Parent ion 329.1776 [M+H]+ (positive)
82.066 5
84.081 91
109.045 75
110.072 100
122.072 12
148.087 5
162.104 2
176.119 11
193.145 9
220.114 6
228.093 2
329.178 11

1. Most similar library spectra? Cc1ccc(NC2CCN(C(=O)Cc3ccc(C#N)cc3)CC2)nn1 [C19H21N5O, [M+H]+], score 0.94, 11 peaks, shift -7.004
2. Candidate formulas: C18H21FN4O (+1.2 ppm), C8H22F2N10S (-4.4 ppm), C10H20N10O3 (-5.1 ppm); 41 CHNOPSFCl formulas within 10 ppm
3. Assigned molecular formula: C18H21FN4O
4. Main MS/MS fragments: 220.114 C13H15FNO+; 176.119 C10H14N3+; 148.087 C8H10N3+; 109.045 C7H6F+; 84.081 C5H10N+; 82.066 C5H8N+
5. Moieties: amide, benzene ring, piperidine, aryl fluoride
6. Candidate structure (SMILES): Cc1ccc(NC2CCN(C(=O)Cc3cccc(F)c3)CC2)nn1
7. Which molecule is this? 2-(3-fluorophenyl)-1-{4-[(6-methylpyridazin-3-yl)amino]piperidin-1-yl}ethan-1-one
8. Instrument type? Bruker timsTOF Pro 2
9. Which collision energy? 40 eV
10. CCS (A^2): 168.7
